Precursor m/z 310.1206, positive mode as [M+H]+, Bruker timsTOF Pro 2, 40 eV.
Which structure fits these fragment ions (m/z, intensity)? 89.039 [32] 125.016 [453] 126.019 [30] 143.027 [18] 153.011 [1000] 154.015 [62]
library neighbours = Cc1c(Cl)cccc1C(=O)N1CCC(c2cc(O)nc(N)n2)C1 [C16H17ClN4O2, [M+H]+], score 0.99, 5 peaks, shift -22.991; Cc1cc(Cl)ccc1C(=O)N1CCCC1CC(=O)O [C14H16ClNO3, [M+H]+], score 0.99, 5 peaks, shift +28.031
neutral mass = 309.1132
candidate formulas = C16H20ClNO3 (+0.5 ppm), C15H12FN7 (-1.6 ppm), C12H24NO4PS (-9.8 ppm); 39 CHNOPSFCl formulas within 10 ppm
formula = C16H20ClNO3
fragments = 153.011 C8H6ClO+; 125.016 C7H6Cl+; 89.039 C7H5+
smiles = C(=O)(c1cc(C)cc(Cl)c1)N1CCCC(CCC(=O)O)C1
